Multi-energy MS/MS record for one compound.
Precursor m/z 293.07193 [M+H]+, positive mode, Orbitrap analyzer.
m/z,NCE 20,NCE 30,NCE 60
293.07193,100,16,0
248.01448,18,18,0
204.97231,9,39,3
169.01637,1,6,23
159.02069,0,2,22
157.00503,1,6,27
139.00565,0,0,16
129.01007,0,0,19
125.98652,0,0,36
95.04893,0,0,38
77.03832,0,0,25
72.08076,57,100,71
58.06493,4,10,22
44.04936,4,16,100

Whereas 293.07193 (C11H18ClN2O3S+) is the most intense fragment under gentle conditions, 44.04936 (C2H6N+) prevails under harsh ones.
Annotate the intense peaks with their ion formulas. 248.01448 C9H11ClNO3S+; 204.97231 C7H6ClO3S+; 129.01007 C6H6ClO+; 125.98652 C6H3ClO+; 77.03832 C6H5+; 72.08076 C4H10N+; 58.06493 C3H8N+; 44.04936 C2H6N+. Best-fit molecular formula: C11H17ClN2O3S. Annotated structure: CCNCCNS(=O)(=O)c1ccc(OC)c(Cl)c1.
